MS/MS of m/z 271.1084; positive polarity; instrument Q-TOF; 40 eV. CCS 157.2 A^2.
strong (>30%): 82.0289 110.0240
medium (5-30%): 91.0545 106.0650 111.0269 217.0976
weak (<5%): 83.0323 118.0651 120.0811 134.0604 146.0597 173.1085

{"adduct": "[M+H-CH3OH]+", "neutral_mass": "302.1267", "precursor_ion": "C15H15N2O3+", "fragments": "217.0976 C12H13N2O2+, 110.0240 C5H4NO2+, 106.0650 C7H8N+, 91.0545 C7H7+, 82.0289 C4H4NO+", "formula": "C16H18N2O4", "rdbe": "9", "groups": "ester; amide; methoxy; benzene ring", "smiles": "COC(=O)CCN(C(=O)c1cc(C)no1)c1ccccc1C"}
